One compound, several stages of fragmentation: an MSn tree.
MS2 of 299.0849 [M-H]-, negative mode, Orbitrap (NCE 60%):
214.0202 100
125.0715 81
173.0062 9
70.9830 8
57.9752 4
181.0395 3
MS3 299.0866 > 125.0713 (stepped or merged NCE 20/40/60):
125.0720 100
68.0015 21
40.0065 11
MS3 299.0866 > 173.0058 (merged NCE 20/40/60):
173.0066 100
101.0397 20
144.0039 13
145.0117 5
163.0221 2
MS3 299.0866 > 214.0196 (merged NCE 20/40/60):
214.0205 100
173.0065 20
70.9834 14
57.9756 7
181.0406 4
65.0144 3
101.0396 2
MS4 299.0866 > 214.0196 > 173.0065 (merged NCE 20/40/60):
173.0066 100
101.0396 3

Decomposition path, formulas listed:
C16H15N2O2S- -(C5H9O)-> C11H6N2OS- -(CHN2)-> C10H5OS-
Formula	C16H16N2O2S
Smiles	CC(C)(C)C(=O)Nc1nc(-c2cc3ccccc3o2)cs1
